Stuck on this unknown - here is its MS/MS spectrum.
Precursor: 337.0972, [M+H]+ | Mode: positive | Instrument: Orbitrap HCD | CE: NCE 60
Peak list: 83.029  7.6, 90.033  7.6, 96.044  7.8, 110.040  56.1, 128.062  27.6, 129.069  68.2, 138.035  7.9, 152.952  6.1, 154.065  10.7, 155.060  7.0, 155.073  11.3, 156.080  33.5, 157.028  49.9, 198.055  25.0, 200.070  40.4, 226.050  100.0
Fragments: 226.050 C13H8NO3+; 200.070 C12H10NO2+; 110.040 C6H5FN+
Formula: C19H13FN2O3
Rdbe: 14
Smiles: Cn1c(C(=O)Nc2ccccc2F)cc2c(=O)oc3ccccc3c21
Name: N-(2-FLUOROPHENYL)-1-METHYL-4-OXO-1H,4H-CHROMENO[4,3-B]PYRROLE-2-CARBOXAMIDE
